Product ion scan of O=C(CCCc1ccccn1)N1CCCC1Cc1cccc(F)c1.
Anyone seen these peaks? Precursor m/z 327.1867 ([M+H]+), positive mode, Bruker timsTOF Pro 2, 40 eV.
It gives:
high [above 30% of base peak] | 120.0813,148.0763
mid [5-30%] | 180.1190
low [below 5%] | 92.0498
CCS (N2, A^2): 170.2
